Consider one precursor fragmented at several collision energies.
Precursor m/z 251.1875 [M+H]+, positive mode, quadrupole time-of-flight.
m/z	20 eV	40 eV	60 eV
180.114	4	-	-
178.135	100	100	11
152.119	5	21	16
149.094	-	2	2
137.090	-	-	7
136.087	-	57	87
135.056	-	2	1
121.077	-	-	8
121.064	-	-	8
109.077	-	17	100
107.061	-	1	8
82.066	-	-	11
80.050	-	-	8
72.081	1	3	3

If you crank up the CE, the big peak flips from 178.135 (C10H16N3+) to 109.077 (C6H9N2+).
{"fragments": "178.135 C10H16N3+, 152.119 C8H14N3+, 136.087 C7H10N3+, 109.077 C6H9N2+, 82.066 C5H8N+", "formula": "C13H22N4O", "name": "N,N,1-trimethyl-5-propyl-1H,4H,5H,6H,7H-pyrazolo[4,3-c]pyridine-4-carboxamide", "smiles": "CCCN1CCc2c(cnn2C)C1C(=O)N(C)C"}
